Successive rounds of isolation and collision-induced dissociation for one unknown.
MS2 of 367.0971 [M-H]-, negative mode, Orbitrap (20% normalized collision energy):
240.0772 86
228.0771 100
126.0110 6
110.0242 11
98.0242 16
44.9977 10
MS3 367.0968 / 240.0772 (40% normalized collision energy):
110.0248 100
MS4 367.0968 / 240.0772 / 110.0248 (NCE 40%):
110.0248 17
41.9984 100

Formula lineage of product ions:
C19H16ClN4O2-, minus C6H6ClN gives C13H10N3O2-, minus C8H6N2 gives C5H4NO2-
Formula: C19H17ClN4O2
Smiles: O=C(NCc1nc2ccccc2[nH]1)C1CC(=O)N(c2ccc(Cl)cc2)C1
Name: N-[(1H-1,3-benzodiazol-2-yl)methyl]-1-(4-chlorophenyl)-5-oxopyrrolidine-3-carboxamide
